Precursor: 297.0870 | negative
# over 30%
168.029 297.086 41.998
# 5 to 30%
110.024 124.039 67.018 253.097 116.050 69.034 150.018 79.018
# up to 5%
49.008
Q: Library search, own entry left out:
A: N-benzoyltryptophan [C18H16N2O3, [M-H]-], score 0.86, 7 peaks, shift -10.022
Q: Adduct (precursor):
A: [M-H]-
Q: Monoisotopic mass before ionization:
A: 298.0954
Q: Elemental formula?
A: C16H14N2O4
Q: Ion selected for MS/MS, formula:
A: C16H13N2O4-
Q: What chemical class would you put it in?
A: Carboxylic acids and derivatives / Amino acids, peptides, and analogues
Q: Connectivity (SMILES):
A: O=C(NC(Cc1c[nH]c2ccccc12)C(=O)O)c1ccco1
Q: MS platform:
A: Orbitrap ID-X
Q: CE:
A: stepped or merged NCE 20/30/60
